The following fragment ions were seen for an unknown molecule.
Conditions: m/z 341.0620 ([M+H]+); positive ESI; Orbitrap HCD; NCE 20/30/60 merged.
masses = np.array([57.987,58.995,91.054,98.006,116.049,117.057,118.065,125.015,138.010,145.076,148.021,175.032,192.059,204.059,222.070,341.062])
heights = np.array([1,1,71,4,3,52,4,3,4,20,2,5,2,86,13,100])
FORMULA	C17H13ClN4S
SMILES	N1C(c2ccc(Cl)cc2)=CSc2nnc(Cc3ccccc3)n21
